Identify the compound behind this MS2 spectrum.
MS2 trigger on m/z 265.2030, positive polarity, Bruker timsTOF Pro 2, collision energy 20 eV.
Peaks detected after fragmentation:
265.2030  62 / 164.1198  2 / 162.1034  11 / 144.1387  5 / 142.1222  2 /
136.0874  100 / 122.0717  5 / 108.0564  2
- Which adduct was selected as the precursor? [M+H]+
- Fragment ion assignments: 162.1034 C9H12N3+, 144.1387 C8H18NO+, 136.0874 C7H10N3+, 122.0717 C6H8N3+
- Formula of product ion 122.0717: C6H8N3+
- Going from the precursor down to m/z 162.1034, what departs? C5H13NO
- Chemical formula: C14H24N4O
- Unsaturation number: 5
- SMILES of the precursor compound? CC(C)C(O)CN1CCCN(c2cccnn2)CC1
- Substance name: 3-methyl-1-[4-(pyridazin-3-yl)-1,4-diazepan-1-yl]butan-2-ol
